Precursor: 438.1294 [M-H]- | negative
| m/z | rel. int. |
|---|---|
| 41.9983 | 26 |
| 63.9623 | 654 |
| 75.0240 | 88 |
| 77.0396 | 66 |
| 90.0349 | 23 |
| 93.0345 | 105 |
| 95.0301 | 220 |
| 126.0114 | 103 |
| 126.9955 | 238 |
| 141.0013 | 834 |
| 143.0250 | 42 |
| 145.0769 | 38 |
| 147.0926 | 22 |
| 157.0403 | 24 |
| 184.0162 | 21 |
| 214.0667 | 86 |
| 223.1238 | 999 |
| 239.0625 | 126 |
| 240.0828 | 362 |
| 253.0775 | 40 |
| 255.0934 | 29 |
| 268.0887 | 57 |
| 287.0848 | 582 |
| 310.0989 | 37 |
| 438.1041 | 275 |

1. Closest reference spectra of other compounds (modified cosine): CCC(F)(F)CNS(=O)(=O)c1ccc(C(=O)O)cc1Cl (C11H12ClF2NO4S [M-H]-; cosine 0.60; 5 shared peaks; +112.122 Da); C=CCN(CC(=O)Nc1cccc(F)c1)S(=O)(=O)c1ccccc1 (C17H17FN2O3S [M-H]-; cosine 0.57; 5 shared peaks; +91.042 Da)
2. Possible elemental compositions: C23H22FN3O3S (+0.2 ppm), C24H15F2N7 (+2.2 ppm), C25H23ClFNO3 (+3.7 ppm), C24H23FNO4P (+4.1 ppm); 114 CHNOPSFCl formulas within 5 ppm
3. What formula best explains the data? C23H22FN3O3S
4. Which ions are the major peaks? 240.0828 C15H11FNO-, 239.0625 C14H8FN2O-, 223.1238 C15H15N2-, 141.0013 C6H5O2S-, 95.0301 C6H4F-, 77.0396 C6H5-, 75.0240 C6H3-, 63.9623 O2S-
5. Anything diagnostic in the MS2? 41.9983 = cyanate
6. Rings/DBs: 14
7. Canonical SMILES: c1(F)ccc(CNC(=O)Nc2ccc3c(c2)N(S(=O)(=O)c2ccccc2)CCC3)cc1
8. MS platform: Orbitrap ID-X, MSn scans merged into one pseudo-MS2
9. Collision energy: stepped or merged NCE 20/40/45/60
